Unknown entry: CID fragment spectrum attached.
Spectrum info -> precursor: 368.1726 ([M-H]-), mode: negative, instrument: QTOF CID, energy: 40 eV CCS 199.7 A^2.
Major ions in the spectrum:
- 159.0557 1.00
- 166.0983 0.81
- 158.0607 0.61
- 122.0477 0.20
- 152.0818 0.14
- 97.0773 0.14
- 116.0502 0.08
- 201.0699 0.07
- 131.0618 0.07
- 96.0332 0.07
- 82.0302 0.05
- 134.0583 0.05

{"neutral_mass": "369.1801", "precursor_ion": "C19H22N5O3-", "fragments": "166.0983 C8H12N3O-, 159.0557 C9H7N2O-, 158.0607 C10H8NO-, 152.0818 C7H10N3O-, 97.0773 C5H9N2-", "formula": "C19H23N5O3", "rdbe": "11", "groups": "lactam; urea; benzene ring; piperidine", "smiles": "Cc1noc(C2CCN(C(=O)NC3CC(=O)N(c4ccccc4)C3)CC2)n1"}
